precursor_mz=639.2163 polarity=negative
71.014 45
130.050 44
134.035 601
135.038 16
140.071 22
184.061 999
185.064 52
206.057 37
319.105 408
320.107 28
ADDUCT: [2M-H]-
FORMULA: C14H16N4O5
FRAGMENTS: 319.105 C14H15N4O5-, 184.061 C8H10NO4-, 134.035 C6H4N3O-
SMILES: O=C(O)C1COCCN1C(=O)CCn1nc2ccccn2c1=O
INSTRUMENT: Bruker timsTOF Pro 2
COLLISION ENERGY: 40 eV
CCS: 224.3
